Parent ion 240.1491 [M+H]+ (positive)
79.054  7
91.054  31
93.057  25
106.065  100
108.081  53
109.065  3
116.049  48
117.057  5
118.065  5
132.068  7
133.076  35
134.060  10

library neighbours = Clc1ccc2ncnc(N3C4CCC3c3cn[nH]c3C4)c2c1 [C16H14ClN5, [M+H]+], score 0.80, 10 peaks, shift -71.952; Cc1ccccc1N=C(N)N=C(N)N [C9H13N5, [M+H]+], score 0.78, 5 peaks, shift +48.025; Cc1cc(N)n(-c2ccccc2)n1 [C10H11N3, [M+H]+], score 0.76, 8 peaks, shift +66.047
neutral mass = 239.1422
candidate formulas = C7H21N5O2S (+1.0 ppm), C15H17N3 (-1.8 ppm)
formula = C15H17N3
precursor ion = C15H18N3+
groups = aniline nitrogen, guanidine, benzene ring
smiles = Cc1ccccc1N=C(N)Nc1ccccc1C
name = 1,3-Di-o-tolylguanidine
instrument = Orbitrap ID-X
collision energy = NCE 60%
